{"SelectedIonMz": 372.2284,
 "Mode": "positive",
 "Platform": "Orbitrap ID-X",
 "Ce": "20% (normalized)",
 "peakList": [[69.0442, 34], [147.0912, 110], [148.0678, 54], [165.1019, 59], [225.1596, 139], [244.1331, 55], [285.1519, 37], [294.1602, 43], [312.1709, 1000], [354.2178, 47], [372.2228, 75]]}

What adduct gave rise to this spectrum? [M+H]+
Candidate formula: C21H29N3O3
Anyone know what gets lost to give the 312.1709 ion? C3H8O
Identify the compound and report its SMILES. CC(C)OCc1ccccc1CC(=O)NC1CC(Cn2cccn2)CC1O
